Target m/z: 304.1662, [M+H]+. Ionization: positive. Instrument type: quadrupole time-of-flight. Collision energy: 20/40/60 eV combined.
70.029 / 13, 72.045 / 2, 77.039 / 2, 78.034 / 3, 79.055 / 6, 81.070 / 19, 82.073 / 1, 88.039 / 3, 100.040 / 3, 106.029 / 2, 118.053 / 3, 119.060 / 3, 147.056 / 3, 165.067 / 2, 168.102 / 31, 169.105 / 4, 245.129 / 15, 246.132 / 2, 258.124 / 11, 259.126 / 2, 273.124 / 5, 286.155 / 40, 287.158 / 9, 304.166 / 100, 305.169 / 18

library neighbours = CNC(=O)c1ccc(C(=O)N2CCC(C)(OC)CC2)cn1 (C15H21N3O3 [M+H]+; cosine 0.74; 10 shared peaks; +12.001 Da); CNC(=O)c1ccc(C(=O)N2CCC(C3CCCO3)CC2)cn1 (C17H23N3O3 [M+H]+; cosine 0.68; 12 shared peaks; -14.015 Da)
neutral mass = 303.1583
candidate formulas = C16H21N3O3 (+2.1 ppm), C14H26NO4P (-3.4 ppm), C12H25F3NO2P (+4.7 ppm), C9H18FN9O2 (+7.2 ppm); 20 CHNOPSFCl formulas within 10 ppm
formula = C16H21N3O3
fragments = 286.155 C16H20N3O2+, 273.124 C15H17N2O3+, 258.124 C14H16N3O2+, 245.129 C14H17N2O2+, 168.102 C9H14NO2+, 81.070 C6H9+, 79.055 C6H7+, 70.029 C3H4NO+
smiles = C1COC(C2CCC2)CN1C(=O)c1ccc(C(=O)NC)nc1
